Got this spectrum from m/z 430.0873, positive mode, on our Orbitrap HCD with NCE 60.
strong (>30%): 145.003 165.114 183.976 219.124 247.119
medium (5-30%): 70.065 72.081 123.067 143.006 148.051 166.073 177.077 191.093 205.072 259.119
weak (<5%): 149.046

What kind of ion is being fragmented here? [M+H]+. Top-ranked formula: C19H20BrN5O2. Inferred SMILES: O=C(Nc1cncnc1N1CCCC1)C1CC(=O)N(c2cccc(Br)c2)C1.
